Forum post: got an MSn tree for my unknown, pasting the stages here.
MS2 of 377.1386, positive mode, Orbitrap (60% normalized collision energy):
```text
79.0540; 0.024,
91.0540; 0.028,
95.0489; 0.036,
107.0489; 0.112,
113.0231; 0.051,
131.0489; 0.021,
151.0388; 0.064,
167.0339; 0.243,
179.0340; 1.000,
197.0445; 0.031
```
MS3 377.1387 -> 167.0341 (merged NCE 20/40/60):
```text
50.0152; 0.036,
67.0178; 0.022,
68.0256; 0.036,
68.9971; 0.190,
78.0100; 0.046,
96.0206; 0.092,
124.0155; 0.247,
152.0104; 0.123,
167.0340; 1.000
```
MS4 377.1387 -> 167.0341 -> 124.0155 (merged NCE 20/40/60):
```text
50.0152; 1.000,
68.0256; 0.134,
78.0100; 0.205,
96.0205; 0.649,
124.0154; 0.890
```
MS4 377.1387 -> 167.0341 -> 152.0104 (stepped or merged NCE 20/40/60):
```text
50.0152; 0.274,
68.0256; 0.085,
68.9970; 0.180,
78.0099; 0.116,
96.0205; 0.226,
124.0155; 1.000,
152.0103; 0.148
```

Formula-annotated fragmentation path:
C23H21O5+ -(C15H14O)-> C8H7O4+ -(C2H3O)-> C6H4O3+
C23H21O5+ -(C15H14O)-> C8H7O4+ -(CH3)-> C7H4O4+
adduct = [M+H]+
formula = C23H20O5
smiles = COc1cc(O)c(Cc2ccccc2O)c(O)c1C(=O)C=Cc1ccccc1
name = 2',4'-dihydroxy-3'-(2-hydroxy benzyl)-6'-methoxy chalcone
